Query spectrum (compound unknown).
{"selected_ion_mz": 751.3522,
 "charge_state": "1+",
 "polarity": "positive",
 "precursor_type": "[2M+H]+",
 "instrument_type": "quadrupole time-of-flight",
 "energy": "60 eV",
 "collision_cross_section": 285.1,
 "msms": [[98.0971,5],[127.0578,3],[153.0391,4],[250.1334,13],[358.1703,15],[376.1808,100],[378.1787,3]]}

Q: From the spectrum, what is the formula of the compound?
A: C18H25N5O2S
Q: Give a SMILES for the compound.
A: CC(C)c1ccc(C(=O)Nc2ncn(CC(=O)N3CCCCCC3)n2)s1
Q: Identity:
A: N-{1-[2-(azepan-1-yl)-2-oxoethyl]-1H-1,2,4-triazol-3-yl}-5-(propan-2-yl)thiophene-2-carboxamide
